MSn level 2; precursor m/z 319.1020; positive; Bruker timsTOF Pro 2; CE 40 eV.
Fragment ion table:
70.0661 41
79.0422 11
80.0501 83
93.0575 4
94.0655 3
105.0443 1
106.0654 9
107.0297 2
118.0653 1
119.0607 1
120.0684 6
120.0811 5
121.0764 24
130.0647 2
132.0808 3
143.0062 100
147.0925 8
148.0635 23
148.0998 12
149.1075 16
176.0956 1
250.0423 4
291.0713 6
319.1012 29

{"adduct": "[M+H]+", "formula": "C17H16ClFN2O", "smiles": "O=C(Cc1c(F)cccc1Cl)N1CCCC1c1ccncc1"}
